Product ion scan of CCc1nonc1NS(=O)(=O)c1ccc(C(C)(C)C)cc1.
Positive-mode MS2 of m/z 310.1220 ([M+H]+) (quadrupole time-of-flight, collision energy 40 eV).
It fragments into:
| m/z | rel. int. |
|---|---|
| 77.039 | 4 |
| 79.054 | 2 |
| 91.055 | 47 |
| 93.070 | 7 |
| 103.055 | 2 |
| 105.071 | 66 |
| 115.054 | 4 |
| 117.070 | 6 |
| 118.078 | 7 |
| 131.086 | 15 |
| 133.102 | 100 |
| 161.108 | 21 |
| 166.046 | 2 |
| 181.069 | 3 |
| 197.063 | 4 |
